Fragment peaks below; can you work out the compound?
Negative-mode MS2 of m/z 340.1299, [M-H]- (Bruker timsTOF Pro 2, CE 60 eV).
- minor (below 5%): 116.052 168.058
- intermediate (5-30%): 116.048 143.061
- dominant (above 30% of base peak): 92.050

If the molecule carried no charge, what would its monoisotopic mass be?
341.1376
Looking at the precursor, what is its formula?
C18H18N3O4-
For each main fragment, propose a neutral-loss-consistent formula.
143.061 C9H7N2-; 116.052 C8H6N-; 92.050 C6H6N-
Label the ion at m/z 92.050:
C6H6N-
Which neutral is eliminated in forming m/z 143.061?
C9H11NO4
Chemical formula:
C18H19N3O4
DBE:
11
Functional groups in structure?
carboxylic acid; amide; benzene ring; pyrrolidine; pyrazole
Candidate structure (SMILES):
C1COCC2CN(C(=O)c3ccn(-c4ccccc4)n3)CC12C(=O)O
